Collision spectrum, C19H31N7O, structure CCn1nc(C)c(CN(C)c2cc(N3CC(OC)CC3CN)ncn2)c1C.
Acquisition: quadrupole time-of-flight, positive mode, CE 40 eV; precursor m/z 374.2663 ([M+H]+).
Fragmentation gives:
ion at 137.108, 100 (C8H13N2+)
ion at 221.141, 97 (C11H17N4O+)
ion at 109.077, 18 (C6H9N2+)
ion at 238.167, 15 (C11H20N5O+)
ion at 250.167, 8 (C12H20N5O+)
ion at 189.114, 6 (C10H13N4+)
ion at 201.114, 5 (C11H13N4+)
ion at 219.125, 3 (C11H15N4O+)
ion at 233.141, 3 (C12H17N4O+)
ion at 180.103, 3
ion at 149.083, 2 (C7H9N4+)
CCS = 196.5
